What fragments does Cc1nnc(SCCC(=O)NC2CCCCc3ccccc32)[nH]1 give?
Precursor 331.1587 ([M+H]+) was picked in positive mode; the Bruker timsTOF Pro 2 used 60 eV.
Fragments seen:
91.055 ... 77.4
105.071 ... 50.5
115.055 ... 40.6
116.028 ... 81.1
116.062 ... 19.4
117.071 ... 100.0
130.078 ... 43.8
145.102 ... 49.8
